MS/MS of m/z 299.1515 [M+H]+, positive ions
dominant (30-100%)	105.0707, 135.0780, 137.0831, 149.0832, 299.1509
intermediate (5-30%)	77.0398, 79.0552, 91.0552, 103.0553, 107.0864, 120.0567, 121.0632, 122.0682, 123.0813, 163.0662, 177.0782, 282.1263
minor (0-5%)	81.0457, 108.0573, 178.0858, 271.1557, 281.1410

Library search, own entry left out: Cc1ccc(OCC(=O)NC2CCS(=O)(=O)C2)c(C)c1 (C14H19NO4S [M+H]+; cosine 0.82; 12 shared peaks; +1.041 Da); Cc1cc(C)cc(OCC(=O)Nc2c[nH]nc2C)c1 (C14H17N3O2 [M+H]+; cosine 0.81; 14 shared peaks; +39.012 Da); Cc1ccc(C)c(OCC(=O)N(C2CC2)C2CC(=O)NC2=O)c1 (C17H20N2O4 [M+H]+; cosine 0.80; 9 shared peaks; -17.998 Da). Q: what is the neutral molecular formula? C16H18N4O2. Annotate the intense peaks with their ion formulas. 149.0832 C7H9N4+; 137.0831 C6H9N4+; 105.0707 C8H9+. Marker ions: 77.0398 = phenyl. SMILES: c1(NC(=O)COc2cc(C)cc(C)c2)c(C#N)c(C)nn1C. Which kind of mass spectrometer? Bruker timsTOF Pro 2. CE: 20/40/60 eV combined. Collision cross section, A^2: 178.3.
